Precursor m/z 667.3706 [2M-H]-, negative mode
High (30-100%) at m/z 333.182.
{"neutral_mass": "334.1893", "formula": "C18H26N2O4", "fragments": "333.182 C18H25N2O4-", "instrument": "Bruker timsTOF Pro 2", "collision_energy": "20 eV", "ccs": "259.2"}
